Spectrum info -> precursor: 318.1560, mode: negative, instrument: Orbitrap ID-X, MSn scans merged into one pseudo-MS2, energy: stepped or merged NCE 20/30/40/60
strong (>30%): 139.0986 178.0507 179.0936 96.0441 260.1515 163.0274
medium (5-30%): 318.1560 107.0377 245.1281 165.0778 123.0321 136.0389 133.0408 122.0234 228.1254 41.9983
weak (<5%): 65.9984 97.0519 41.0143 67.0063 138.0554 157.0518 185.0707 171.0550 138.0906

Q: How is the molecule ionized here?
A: [M-H]-
Q: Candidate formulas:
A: C14H25NO7 (+0.5 ppm), C10H22ClN9O (-1.0 ppm), C11H25F3N3O2P (-1.2 ppm), C13H23F2N5S (-3.0 ppm), C15H21N5O3 (-3.6 ppm); 12 CHNOPSFCl formulas within 5 ppm
Q: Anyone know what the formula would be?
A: C15H21N5O3
Q: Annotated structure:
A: COc1cn(CC(=O)Nc2n[nH]c(CC(C)C)n2)c(C)cc1=O
